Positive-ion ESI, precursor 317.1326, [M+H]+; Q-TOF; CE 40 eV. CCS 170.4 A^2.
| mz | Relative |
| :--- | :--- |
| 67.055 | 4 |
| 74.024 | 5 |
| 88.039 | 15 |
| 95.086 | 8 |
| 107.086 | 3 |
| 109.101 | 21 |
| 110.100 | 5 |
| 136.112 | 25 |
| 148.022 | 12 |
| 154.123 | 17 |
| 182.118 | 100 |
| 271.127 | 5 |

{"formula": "C17H20N2O2S", "fragments": "182.118 C10H16NO2+, 154.123 C9H16NO+, 136.112 C9H14N+, 109.101 C8H13+, 88.039 C3H6NO2+", "rdbe": "9", "smiles": "O=C(O)C1CC2CCCCC2N1Cc1nc2ccccc2s1"}
